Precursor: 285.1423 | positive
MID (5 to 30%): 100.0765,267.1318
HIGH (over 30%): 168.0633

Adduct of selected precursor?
[M+H]+
Possible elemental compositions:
C11H19F3N2O3 (+0.9 ppm), C16H22ClFO (+2.5 ppm), C9H19ClF2N6 (+7.9 ppm), C12H26FO2PS (-8.8 ppm), C13H26ClFOS (-9.4 ppm); 25 CHNOPSFCl formulas within 10 ppm
Determine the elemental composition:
C11H19F3N2O3
Annotate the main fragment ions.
267.1318 C11H18F3N2O2+; 168.0633 C6H9F3NO+; 100.0765 C5H10NO+
Which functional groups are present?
amide; alcohol; tertiary amine; morpholine; trifluoromethyl
Top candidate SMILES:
CC(C)(O)CNC(=O)C1COCCN1CC(F)(F)F
MS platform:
Bruker timsTOF Pro 2
Energy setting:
20 eV
CCS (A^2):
157.3
